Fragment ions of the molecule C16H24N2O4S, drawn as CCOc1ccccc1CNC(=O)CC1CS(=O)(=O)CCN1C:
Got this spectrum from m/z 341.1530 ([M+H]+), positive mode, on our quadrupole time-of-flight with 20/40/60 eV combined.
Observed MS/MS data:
peak_mz;relative abundance;assignment
148.043;100;C5H10NO2S+
135.081;80;C9H11O+
91.054;31;C7H7+
341.153;29;C16H25N2O4S+
149.051;12;C5H11NO2S+
82.065;9;C5H8N+
107.049;8;C7H7O+
194.118;6;C11H16NO2+
